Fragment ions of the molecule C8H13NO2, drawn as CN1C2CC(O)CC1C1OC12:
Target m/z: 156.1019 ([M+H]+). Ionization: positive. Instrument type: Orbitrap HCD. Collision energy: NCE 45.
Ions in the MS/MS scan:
pk 156.102 999 <C8H14NO2+>
pk 84.081 790 <C5H10N+>
pk 42.034 277 <C2H4N+>
pk 110.096 250 <C7H12N+>
pk 98.060 215 <C5H8NO+>
pk 44.049 212 <C2H6N+>
pk 138.091 184 <C8H12NO+>
pk 55.054 182 <C4H7+>
pk 97.052 160 <C5H7NO+>
pk 83.049 149 <C5H7O+>
pk 73.028 136
pk 67.054 117 <C5H7+>
pk 74.060 115
pk 45.033 99 <C2H5O+>
pk 86.060 95 <C4H8NO+>
pk 59.036 81
